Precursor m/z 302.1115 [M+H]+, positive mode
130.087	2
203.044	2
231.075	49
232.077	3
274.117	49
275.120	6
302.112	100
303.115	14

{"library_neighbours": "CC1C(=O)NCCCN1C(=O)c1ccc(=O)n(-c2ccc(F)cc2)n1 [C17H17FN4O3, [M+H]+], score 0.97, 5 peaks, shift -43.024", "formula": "C13H14F3N3O2", "neutral_losses": "CO (carbon monoxide) to 274.117", "rdbe": "7", "smiles": "CC1C(=O)NCCCN1C(=O)c1cccc(C(F)(F)F)n1", "instrument": "Bruker timsTOF Pro 2", "collision_energy": "20 eV", "ccs": "162.4"}
